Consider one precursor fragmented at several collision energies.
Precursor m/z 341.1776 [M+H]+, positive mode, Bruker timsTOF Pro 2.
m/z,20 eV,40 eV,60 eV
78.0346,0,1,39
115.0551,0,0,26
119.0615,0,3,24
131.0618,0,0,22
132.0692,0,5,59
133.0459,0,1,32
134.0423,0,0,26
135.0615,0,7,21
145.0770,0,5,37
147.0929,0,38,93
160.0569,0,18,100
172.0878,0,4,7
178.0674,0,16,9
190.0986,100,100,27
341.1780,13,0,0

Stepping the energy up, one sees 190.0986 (C10H12N3O+) lose its lead to 160.0569 (C10H7FN+).
- Key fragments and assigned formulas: 190.0986 C10H12N3O+, 178.0674 C10H9FNO+, 160.0569 C10H7FN+, 135.0615 C9H8F+, 134.0423 C8H5FN+, 133.0459 C9H6F+
- Which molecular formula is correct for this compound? C19H21FN4O
- Proposed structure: O=C(NC1CCN(c2ccccn2)C1)N1CCc2ccc(F)cc2C1
- Title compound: 7-fluoro-N-[1-(pyridin-2-yl)pyrrolidin-3-yl]-1,2,3,4-tetrahydroisoquinoline-2-carboxamide
